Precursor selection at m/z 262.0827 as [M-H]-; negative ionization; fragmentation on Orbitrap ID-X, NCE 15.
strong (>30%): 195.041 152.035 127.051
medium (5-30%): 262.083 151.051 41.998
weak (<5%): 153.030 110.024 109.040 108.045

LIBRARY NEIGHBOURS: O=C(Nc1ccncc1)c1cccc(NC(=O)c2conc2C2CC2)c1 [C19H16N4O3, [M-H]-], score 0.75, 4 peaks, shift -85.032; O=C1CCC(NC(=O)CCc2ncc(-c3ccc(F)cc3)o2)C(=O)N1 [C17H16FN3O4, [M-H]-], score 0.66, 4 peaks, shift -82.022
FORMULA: C12H13N3O4
DIAGNOSTIC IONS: 41.998 = cyanate
RDBE: 8
SMILES: C1CC(NC(=O)c2conc2C2CC2)C(=O)NC1=O
NAME: 3-cyclopropyl-N-(2,6-dioxopiperidin-3-yl)-1,2-oxazole-4-carboxamide
